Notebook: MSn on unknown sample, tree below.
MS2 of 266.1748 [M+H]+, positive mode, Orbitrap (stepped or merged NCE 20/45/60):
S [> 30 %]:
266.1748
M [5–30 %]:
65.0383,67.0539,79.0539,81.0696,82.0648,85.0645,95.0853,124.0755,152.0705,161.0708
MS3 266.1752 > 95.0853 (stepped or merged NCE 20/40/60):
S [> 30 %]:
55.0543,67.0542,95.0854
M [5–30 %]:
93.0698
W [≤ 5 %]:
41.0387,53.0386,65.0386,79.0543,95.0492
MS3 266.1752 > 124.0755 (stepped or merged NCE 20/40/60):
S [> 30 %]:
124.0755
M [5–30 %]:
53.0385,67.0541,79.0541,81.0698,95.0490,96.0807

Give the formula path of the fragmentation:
C15H24NO3+ -(C8H13NO3)-> C7H11+
C15H24NO3+ -(C8H14O2)-> C7H10NO+
What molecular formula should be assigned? C15H23NO3
Resolved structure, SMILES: O=C(O)CC1CCN(C(=O)C2CCC=CCC2)CC1
